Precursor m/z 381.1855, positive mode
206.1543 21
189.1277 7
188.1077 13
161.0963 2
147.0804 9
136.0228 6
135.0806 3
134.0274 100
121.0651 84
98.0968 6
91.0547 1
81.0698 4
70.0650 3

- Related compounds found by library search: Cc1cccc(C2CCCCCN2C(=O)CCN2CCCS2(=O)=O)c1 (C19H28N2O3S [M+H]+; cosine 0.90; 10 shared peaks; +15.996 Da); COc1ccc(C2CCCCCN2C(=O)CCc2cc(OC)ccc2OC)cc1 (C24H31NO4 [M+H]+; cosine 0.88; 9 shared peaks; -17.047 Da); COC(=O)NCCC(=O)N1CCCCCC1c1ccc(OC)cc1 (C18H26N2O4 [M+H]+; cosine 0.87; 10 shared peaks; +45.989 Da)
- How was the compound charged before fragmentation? [M+H]+
- What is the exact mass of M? 380.1770
- Formula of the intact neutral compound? C19H28N2O4S
- Which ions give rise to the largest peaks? 206.1543 C13H20NO+; 189.1277 C13H17O+; 188.1077 C12H14NO+; 147.0804 C10H11O+; 134.0274 C4H8NO2S+; 121.0651 C8H9O+; 98.0968 C6H12N+; 81.0698 C6H9+
- Which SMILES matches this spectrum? COc1ccc(C2CCCCCN2C(=O)CCN2CCCS2(=O)=O)cc1
- Compound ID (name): 2-{3-[2-(4-methoxyphenyl)azepan-1-yl]-3-oxopropyl}-1lambda6,2-thiazolidine-1,1-dione
- Instrument: Bruker timsTOF Pro 2
- Collision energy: 40 eV
- Collision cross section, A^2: 186.5
